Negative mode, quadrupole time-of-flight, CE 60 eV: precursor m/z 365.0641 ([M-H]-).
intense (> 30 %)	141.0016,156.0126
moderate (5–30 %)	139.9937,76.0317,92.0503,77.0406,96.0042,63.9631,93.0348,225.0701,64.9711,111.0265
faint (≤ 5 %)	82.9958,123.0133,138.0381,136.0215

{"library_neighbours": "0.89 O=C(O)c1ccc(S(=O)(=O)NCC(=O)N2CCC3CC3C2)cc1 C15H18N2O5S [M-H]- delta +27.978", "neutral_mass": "366.0708", "formula": "C16H18N2O4S2", "fragments": "156.0126 C6H6NO2S-; 141.0016 C6H5O2S-; 139.9937 C6H4O2S-; 96.0042 C5H4S-; 93.0348 C6H5O-; 77.0406 C6H5-; 76.0317 C6H4-; 63.9631 O2S-", "smiles": "O=C(O)c1ccc(S(=O)(=O)N2CCN(Cc3cccs3)CC2)cc1", "name": "4-({4-[(thiophen-2-yl)methyl]piperazin-1-yl}sulfonyl)benzoic acid"}
